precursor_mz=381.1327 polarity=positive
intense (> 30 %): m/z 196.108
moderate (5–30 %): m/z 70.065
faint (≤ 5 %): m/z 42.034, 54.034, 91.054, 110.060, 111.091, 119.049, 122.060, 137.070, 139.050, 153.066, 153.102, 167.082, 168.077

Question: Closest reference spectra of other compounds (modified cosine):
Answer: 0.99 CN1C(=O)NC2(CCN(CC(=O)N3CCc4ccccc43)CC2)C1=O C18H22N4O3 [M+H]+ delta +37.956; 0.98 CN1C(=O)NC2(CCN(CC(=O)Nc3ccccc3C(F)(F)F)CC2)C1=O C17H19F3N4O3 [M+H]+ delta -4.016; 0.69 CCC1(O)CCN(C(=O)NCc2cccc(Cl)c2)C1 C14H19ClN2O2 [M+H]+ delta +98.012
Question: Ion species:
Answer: [M+H]+
Question: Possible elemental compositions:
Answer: C16H21FN6S2 (+0.3 ppm), C17H21ClN4O4 (+0.8 ppm), C14H23F2N4O2PS (+1.8 ppm), C14H22ClFN4O5 (-2.2 ppm), C13H14F2N10O2 (-4.0 ppm); 68 CHNOPSFCl formulas within 5 ppm
Question: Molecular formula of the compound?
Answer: C17H21ClN4O4
Question: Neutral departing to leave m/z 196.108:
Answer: C8H8ClNO2
Question: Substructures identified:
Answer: amide; imide; methoxy; tertiary amine; urea; benzene ring; piperidine
Question: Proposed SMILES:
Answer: COc1ccc(Cl)cc1NC(=O)CN1CCC2(CC1)NC(=O)N(C)C2=O
Question: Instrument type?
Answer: Orbitrap ID-X
Question: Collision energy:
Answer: NCE 60
